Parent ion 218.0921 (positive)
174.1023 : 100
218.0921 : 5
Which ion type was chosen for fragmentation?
[M+H]+
Formula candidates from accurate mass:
C11H11N3O2 (-1.4 ppm), C8H15ClF3N (+1.4 ppm), C6H12ClN7 (+2.5 ppm), C6H11F4N3O (+4.6 ppm)
Deduce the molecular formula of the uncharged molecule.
C11H11N3O2
Neutral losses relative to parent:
CO2 (carbon dioxide) to 174.1023
Proposed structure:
Cc1cc(C(=O)O)c(C)n1-c1ncccn1
Instrument:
Orbitrap ID-X
Collision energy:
NCE 15%
